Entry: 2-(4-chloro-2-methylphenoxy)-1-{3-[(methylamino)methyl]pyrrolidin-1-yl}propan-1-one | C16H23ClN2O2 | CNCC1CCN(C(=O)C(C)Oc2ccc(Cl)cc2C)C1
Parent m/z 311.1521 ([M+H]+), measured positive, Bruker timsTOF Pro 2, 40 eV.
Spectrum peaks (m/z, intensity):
MID (5-30%):
82.066 [C5H8N+]	169.042 [C9H10ClO+]	84.081 [C5H10N+]	86.061 [C4H8NO+]	139.100 [C8H13NO+]	96.082 [C6H10N+]	125.016 [C7H6Cl+]	141.115 [C8H15NO+]	98.097 [C6H12N+]	68.051 [C4H6N+]
HIGH (above 30% of base peak):
126.092 [C7H12NO+]	83.074 [C5H9N+]
